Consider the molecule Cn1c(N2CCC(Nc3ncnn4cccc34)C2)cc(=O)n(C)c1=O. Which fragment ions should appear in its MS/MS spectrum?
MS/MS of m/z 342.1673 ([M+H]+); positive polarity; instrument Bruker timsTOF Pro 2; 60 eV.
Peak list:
**above 30% of base peak** 132.056 159.067
**5-30%** 82.029 94.066 105.045 118.040 187.098 230.104
**below 5%** 69.045 78.034 91.030 93.045 119.048 145.064 151.087 158.072 171.066 172.074 173.084
